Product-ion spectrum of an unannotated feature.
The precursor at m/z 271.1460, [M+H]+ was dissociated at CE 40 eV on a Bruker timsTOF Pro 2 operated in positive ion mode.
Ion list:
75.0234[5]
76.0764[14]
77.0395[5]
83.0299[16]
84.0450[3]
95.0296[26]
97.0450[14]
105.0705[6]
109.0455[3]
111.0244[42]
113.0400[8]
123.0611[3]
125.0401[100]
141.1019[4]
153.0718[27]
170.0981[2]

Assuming [M+H]+, subtracting the adduct gives 271.1460 - 1.0073 = 270.1387 Da for the neutral.
A 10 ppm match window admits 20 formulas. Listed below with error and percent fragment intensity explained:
C13H19FN2O3 +2.8 ppm, 100%
C16H18N2O2 +7.0 ppm, 78%
C21H18 -7.9 ppm, 69%
C8H22N4O4S +9.4 ppm, 86%
The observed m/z 83.0299 matches C5H4F+, which is contained in C13H19FN2O3 and absent from C8H22N4O4S.
Record: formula C13H19FN2O3; mass accuracy +2.8 ppm; RDBE 5; chosen by fragment support.
Diagnostic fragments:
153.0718 C9H10FO+, loss of C4H10N2O2
125.0401 C7H6FO+, loss of C6H14N2O2
113.0400 C6H6FO+, loss of C7H14N2O2
111.0244 C6H4FO+, loss of C7H16N2O2
97.0450 C6H6F+, loss of C7H14N2O3
95.0296 C6H4F+, loss of C7H16N2O3
83.0299 C5H4F+, loss of C8H16N2O3
76.0764 C3H10NO+, loss of C10H10FNO2
75.0234 C6H3+, loss of C7H17FN2O3
Formula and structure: C13H19FN2O3; CC(O)CNC(=O)NC(C)COc1ccc(F)cc1
